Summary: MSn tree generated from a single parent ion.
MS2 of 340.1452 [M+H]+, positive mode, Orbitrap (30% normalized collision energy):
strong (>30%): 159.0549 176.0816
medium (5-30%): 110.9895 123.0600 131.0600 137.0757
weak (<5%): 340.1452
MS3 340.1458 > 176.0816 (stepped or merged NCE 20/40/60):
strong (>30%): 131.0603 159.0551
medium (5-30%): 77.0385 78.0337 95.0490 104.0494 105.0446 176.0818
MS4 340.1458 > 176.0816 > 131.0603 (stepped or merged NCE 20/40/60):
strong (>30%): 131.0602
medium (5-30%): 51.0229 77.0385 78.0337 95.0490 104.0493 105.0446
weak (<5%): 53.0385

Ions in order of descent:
C19H19FN3O2+ -(C10H9FO)-> C9H10N3O+ -(CH3NO)-> C8H7N2+
- Write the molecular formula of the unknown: C19H18FN3O2
- Resolved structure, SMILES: c1(-c2nccnc2CNC(=O)CCc2ccc(F)c(C)c2)ccoc1
